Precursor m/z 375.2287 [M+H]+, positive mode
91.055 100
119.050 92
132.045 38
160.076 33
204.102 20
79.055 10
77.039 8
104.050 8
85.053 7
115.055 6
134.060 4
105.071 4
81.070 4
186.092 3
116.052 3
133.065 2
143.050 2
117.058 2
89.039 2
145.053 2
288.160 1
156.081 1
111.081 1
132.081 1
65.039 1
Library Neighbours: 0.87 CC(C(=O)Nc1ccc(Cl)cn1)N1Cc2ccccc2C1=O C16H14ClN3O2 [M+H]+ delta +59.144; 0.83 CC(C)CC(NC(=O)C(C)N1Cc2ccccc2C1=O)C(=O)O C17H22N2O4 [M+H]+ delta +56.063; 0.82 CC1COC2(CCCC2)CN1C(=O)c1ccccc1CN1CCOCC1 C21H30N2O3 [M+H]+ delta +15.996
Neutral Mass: 374.2206
Formula: C21H30N2O4
Fragments: 204.102 C12H14NO2+, 160.076 C10H10NO+, 132.045 C8H6NO+, 119.050 C8H7O+, 91.055 C7H7+
Groups: amide, methoxy, tertiary amine, benzene ring, morpholine
Smiles: COC1CCC2OCCN(C(=O)c3ccccc3CN3CCOCC3)C2C1
Name: 6-methoxy-4-{2-[(morpholin-4-yl)methyl]benzoyl}-octahydro-2H-1,4-benzoxazine
Instrument: Bruker timsTOF Pro 2
Collision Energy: 60 eV
Ccs: 191.9
